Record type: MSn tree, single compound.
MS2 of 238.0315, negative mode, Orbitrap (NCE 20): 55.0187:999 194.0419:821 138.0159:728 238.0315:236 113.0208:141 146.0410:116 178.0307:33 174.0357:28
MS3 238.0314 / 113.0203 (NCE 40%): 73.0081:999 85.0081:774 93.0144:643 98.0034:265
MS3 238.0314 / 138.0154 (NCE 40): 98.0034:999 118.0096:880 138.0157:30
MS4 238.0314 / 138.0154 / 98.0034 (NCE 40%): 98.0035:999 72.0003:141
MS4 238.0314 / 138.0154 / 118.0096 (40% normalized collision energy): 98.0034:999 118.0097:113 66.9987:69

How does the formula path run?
C11H6F2NO3-, minus C5H3NO3 gives C6H3F2-
1. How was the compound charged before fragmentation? [M-H]-
2. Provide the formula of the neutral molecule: C11H7F2NO3
3. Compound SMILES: O=C(O)Cc1coc(-c2ccc(F)c(F)c2)n1
